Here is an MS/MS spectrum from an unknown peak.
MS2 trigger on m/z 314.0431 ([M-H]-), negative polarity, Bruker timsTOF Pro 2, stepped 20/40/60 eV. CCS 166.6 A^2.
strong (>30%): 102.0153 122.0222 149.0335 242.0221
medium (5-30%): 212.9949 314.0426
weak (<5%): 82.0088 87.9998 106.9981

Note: [M-H]- assumed; M = 314.0431 + 1.0073 = 315.0504 Da.
10 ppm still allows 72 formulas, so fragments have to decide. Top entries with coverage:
C7H6F5N7O2 +0.2 ppm, 100%
C9H12F3N3O4S +1.0 ppm, 100%
C8H10F4N5O2P -1.4 ppm, 100%
C11H14Cl2F3N3 -4.2 ppm, 100%
C10H13F4N3S2 +5.3 ppm, 100%
Both C9H12F3N3O4S and C7H6F5N7O2 account for the product ions equally. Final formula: C9H12F3N3O4S (+1.0 ppm, RDBE 4).
Product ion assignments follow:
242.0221 C6H7F3N3O2S-, loss of C3H4O2
212.9949 C5H4F3N2O2S-, loss of C4H7NO2
149.0335 C5H4F3N2-, loss of C4H7NO4S
Structural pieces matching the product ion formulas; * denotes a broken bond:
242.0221 *N(C)S(=O)(=O)c1c(C(F)(F)F)cnn1C
212.9949 *S(=O)(=O)c1c(C(F)(F)F)cnn1C
149.0335 *c1c(C(F)(F)F)cnn1C
Identification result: 2-[N-methyl-1-methyl-4-(trifluoromethyl)-1H-pyrazole-5-sulfonamido]propanoic acid (C9H12F3N3O4S) with SMILES FC(F)(F)c1cnn(C)c1S(=O)(=O)N(C)C(C)C(=O)O.
